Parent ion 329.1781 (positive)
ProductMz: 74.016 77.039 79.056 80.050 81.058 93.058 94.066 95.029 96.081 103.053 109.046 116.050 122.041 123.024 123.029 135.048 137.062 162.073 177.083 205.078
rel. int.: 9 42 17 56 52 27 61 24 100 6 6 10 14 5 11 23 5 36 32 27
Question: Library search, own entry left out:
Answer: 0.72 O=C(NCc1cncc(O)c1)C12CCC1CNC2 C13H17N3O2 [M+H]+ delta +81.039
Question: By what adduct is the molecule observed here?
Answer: [M+H]+
Question: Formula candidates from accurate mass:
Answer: C18H21FN4O (+2.7 ppm), C14H26F2O6 (+3.3 ppm), C14H27ClF2N2O2 (-6.4 ppm), C17H29ClN2S (-9.7 ppm); 39 CHNOPSFCl formulas within 10 ppm
Question: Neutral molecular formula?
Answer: C18H21FN4O
Question: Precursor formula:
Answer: C18H22FN4O+
Question: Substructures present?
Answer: secondary amine; tertiary amine; benzene ring; piperidine; pyrrolidine; aryl fluoride
Question: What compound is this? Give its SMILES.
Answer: CC1(c2nnc(-c3cccc(F)c3)o2)CN(CC23CNCC2C3)C1
Question: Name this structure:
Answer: 1-({3-[5-(3-fluorophenyl)-1,3,4-oxadiazol-2-yl]-3-methylazetidin-1-yl}methyl)-3-azabicyclo[3.1.0]hexane
Question: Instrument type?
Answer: Bruker timsTOF Pro 2
Question: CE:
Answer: 60 eV
Question: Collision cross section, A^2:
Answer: 181.3
